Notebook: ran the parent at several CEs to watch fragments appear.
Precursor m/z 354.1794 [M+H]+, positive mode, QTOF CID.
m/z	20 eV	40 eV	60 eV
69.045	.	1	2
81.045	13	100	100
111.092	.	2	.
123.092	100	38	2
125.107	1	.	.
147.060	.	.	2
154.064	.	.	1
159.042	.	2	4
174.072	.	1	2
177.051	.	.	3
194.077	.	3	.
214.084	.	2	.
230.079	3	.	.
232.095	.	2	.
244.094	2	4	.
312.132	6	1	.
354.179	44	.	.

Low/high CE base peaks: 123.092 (C7H11N2+) / 81.045 (C4H5N2+).
Identify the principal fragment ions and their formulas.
123.092 C7H11N2+, 81.045 C4H5N2+
Which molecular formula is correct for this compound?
C18H22F3N3O
Top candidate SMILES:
FC(F)(F)c1ccccc1C1CC(O)CN1Cc1ccnn1C(C)C
